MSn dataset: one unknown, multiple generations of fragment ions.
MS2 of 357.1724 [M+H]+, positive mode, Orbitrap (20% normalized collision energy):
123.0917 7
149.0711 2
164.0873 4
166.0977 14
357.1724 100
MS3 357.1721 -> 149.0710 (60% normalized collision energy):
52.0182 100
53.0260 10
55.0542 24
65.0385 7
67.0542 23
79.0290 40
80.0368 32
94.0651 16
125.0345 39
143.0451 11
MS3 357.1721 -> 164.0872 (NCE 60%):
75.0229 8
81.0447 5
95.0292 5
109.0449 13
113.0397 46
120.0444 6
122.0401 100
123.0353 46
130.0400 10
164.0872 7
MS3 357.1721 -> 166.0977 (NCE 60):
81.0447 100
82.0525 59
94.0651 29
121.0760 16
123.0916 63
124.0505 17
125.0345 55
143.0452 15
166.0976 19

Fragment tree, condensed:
C19H22FN4O2+ -(C11H13FN2O)-> C8H9N2O+
C19H22FN4O2+ -(C9H11N3O2)-> C10H11FN+
C19H22FN4O2+ -(C11H10FNO)-> C8H12N3O+
FORMULA: C19H21FN4O2
SMILES: O=C(NC1CCCN(c2ccccc2F)C1=O)c1cnc2n1CCCC2
